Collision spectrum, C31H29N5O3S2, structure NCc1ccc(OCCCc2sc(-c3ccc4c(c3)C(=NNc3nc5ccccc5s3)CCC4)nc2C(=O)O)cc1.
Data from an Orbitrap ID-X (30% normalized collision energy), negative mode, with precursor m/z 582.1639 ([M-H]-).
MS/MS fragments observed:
(317.0851; 100),(149.0177; 12) "C7H5N2S-",(122.0610; 11) "C7H8NO-",(415.1035; 7),(148.0102; 7) "C7H4N2S-",(538.1710; 4) "C30H28N5OS2-"
